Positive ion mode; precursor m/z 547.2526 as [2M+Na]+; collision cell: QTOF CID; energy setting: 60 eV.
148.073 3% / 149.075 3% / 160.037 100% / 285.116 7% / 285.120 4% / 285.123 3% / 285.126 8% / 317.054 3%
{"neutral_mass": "262.1317", "formula": "C14H18N2O3", "fragments": "160.037 C7H7NNaO2+, 148.073 C7H11NNaO+", "groups": "carboxylic acid; amide; pyridine", "smiles": "Cc1cccc(C(=O)N(CC(C)C(=O)O)C2CC2)n1"}
